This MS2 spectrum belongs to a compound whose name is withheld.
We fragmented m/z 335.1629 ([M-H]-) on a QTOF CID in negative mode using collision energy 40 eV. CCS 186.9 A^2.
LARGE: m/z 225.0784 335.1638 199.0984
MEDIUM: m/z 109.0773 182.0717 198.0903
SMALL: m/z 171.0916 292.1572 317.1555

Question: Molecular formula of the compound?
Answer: C18H20N6O
Question: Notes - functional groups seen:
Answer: amide, benzene ring, pyrazole
Question: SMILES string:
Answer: Cc1nn(C)c(C)c1C(=O)Nc1cccc(-c2nc(C3CC3)n[nH]2)c1
